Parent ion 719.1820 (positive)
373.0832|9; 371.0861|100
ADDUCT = [2M+Na]+
FORMULA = C14H18F2N2O4S
INSTRUMENT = Bruker timsTOF Pro 2
COLLISION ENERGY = 20 eV
CCS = 247.1
